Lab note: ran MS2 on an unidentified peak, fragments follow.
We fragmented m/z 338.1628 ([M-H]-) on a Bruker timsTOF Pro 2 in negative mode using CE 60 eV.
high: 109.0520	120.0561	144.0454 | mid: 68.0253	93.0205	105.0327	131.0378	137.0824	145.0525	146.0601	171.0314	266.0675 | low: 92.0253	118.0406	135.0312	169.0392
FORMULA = C18H21N5O2
NAME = 2-(4-ethoxy-1H-indol-3-yl)-N-[1-(4H-1,2,4-triazol-3-yl)cyclobutyl]acetamide
SMILES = CCOc1cccc2[nH]cc(CC(=O)NC3(c4nnc[nH]4)CCC3)c12
